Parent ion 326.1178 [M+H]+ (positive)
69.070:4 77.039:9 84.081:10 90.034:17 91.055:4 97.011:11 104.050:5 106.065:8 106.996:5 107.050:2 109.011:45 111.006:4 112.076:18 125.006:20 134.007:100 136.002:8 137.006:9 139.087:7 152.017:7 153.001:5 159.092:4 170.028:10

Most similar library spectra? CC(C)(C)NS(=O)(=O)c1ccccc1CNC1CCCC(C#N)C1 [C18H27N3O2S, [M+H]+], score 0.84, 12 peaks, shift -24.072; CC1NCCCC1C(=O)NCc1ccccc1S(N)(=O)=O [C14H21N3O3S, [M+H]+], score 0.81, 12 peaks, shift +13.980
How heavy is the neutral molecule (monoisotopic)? 325.1096
Write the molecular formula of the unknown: C14H19N3O4S
For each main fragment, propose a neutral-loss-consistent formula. 125.006 C6H5OS+; 112.076 C6H10NO+; 109.011 C6H5S+
Do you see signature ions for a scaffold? 84.081 = tetrahydropyridinium (piperidine type); 77.039 = phenyl
Proposed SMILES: CC1(C(=O)NCc2ccccc2S(N)(=O)=O)CCC(=O)NC1
Instrument: Bruker timsTOF Pro 2
Energy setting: 60 eV
CCS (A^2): 164.0
